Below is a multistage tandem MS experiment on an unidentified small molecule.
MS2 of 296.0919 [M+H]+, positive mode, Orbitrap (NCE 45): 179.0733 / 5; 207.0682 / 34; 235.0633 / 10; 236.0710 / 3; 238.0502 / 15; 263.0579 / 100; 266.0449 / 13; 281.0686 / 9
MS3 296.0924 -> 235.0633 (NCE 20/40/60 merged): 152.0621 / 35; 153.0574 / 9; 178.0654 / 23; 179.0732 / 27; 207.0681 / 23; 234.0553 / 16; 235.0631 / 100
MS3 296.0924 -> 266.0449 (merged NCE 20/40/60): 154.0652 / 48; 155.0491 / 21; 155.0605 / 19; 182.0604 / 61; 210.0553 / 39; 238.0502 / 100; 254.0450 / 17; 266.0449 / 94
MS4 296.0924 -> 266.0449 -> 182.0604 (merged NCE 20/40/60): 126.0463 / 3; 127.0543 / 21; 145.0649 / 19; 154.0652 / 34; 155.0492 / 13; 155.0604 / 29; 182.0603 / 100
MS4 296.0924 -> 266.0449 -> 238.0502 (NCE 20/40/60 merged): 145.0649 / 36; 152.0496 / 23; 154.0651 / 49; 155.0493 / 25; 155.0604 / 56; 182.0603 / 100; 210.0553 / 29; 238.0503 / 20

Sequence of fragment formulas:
C17H14NO4+ -(C2H5O2)-> C15H9NO2+
C17H14NO4+ -(C2H6)-> C15H8NO4+ -(CO)-> C14H8NO3+
Deduce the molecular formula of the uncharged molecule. C17H13NO4. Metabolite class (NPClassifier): Alkaloids > Tyrosine alkaloids. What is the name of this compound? Piperolactam D. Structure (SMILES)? COc1c(OC)c(O)c2c3c(cc4ccccc42)NC(=O)c13.
